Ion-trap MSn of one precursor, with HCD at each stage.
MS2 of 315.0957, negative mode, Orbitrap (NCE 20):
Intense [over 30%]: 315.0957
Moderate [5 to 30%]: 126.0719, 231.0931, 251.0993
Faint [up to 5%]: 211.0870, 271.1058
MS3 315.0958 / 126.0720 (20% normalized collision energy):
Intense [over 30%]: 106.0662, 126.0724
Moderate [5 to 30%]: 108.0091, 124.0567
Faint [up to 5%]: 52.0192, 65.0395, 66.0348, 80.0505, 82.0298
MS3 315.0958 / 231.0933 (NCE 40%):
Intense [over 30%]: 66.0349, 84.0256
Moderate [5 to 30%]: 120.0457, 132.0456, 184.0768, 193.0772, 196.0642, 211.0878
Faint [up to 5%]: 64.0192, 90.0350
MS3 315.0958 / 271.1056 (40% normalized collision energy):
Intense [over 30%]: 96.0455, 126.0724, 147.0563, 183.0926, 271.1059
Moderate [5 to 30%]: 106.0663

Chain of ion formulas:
C14H14F3N2O3-, minus C7H5F2NO3 gives C7H9FN-
C14H14F3N2O3-, minus CH2F2O2 gives C13H12FN2O-
C14H14F3N2O3-, minus CO2 gives C13H14F3N2O-
{"adduct": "[M-H]-", "formula": "C14H15F3N2O3", "smiles": "c1c(C(=O)N2CCC(C(F)(F)F)C2(C)C)ccnc1C(=O)O"}
